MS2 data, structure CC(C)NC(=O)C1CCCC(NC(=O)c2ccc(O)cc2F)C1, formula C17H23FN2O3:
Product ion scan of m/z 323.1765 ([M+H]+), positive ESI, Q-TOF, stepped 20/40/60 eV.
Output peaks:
83.029 ; intensité 9 = C5H4F+ / 111.025 ; intensité 5 = C6H4FO+ / 126.092 ; intensité 5 = C7H12NO+ / 139.020 ; intensité 100 = C7H4FO2+ / 168.139 ; intensité 3 = C10H18NO+ / 185.166 ; intensité 3 = C10H21N2O+ / 264.104 ; intensité 7 = C14H15FNO3+ / 323.178 ; intensité 10 = C17H24FN2O3+
CCS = 177.4
